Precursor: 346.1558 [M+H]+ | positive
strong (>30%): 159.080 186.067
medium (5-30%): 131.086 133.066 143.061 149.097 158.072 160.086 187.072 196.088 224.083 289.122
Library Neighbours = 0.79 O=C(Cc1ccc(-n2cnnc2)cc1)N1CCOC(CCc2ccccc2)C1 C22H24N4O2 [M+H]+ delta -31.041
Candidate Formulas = C14H24F4NO2P (+1.3 ppm), C21H19N3O2 (+2.3 ppm), C18H23ClF3N (+4.1 ppm), C13H24ClN7S (-5.0 ppm); 59 CHNOPSFCl formulas within 10 ppm
Formula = C21H19N3O2
Fragments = 159.080 C11H11O+; 158.072 C9H8N3+; 133.066 C9H9O+
Smiles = CCc1ccc2c(CNc3ccn(-c4ccccc4)n3)cc(=O)oc2c1
Instrument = Bruker timsTOF Pro 2
Collision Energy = 40 eV
Ccs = 184.2
